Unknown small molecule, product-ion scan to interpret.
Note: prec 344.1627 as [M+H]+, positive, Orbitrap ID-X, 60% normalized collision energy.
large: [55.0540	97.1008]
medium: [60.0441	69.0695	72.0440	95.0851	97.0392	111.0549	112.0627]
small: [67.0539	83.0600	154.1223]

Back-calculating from [M+H]+, 344.1627 - 1.0073 yields a neutral mass of 343.1554 Da.
Elemental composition C15H25N3O4S (-3.4 ppm, RDBE 5), picked from 26 formulas within 5 ppm.
What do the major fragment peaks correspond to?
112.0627 C5H8N2O+, loss of C10H18NO3S
111.0549 C5H7N2O+, loss of C10H19NO3S
97.1008 C7H13+, loss of C8H13N3O4S
95.0851 C7H11+, loss of C8H15N3O4S
55.0540 C4H7+, loss of C11H19N3O4S
Structural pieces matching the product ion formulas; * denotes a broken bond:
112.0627 *c1nnc(C(*)(C)C)o1
111.0549 *c1nnc(C(*)(C)C)o1
97.1008 *CC1CCCCC1
95.0851 *CC1CCCCC1
Verdict: CN(CC1CCCCC1)C(=O)c1nnc(C(C)(C)S(C)(=O)=O)o1 (formula C15H25N3O4S).
